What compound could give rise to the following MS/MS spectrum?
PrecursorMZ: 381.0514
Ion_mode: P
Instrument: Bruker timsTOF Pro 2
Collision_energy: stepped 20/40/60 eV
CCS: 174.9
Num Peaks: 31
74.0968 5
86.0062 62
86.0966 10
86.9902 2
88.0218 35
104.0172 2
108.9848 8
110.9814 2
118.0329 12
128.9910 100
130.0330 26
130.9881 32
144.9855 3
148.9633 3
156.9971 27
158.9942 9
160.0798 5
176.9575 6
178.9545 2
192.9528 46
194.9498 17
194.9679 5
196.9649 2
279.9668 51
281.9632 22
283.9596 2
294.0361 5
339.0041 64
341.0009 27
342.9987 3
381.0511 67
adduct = [M+H]+
formula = C14H18ClFN2O3S2
smiles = CC(C)N(C)C(=O)C1CSCN1S(=O)(=O)c1cc(F)ccc1Cl
name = 3-(2-chloro-5-fluorobenzenesulfonyl)-N-methyl-N-(propan-2-yl)-1,3-thiazolidine-4-carboxamide
